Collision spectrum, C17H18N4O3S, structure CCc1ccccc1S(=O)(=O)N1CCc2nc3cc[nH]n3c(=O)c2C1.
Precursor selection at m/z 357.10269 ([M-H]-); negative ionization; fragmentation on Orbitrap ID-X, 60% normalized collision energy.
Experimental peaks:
Ion m/z	height	ion
63.96183	2	O2S-
131.03714	3
132.04500	9
132.05635	4	C7H6N3-
160.05111	100	C8H6N3O-
169.03244	3	C8H9O2S-
187.06199	5	C9H7N4O-
